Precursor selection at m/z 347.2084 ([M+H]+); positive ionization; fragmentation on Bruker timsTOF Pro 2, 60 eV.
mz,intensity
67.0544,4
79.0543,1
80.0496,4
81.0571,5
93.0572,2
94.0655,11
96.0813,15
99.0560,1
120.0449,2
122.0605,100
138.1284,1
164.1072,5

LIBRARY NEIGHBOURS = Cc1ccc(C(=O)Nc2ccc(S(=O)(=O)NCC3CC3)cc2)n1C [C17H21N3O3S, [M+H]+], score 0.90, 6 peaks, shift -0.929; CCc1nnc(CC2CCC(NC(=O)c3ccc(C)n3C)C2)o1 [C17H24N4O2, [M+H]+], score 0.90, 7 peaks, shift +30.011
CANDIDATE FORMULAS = C18H26N4O3 (+1.8 ppm), C16H31N2O4P (-2.9 ppm), C18H26F4N2 (-6.0 ppm); 28 CHNOPSFCl formulas within 10 ppm
FORMULA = C18H26N4O3
SMILES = c1nn(C)cc1OC1COCC1NC(=O)c1cc(C)n(C(C)C)c1C
NAME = 2,5-dimethyl-N-[(3S,4S)-4-[(1-methyl-1H-pyrazol-4-yl)oxy]oxolan-3-yl]-1-(propan-2-yl)-1H-pyrrole-3-carboxamide
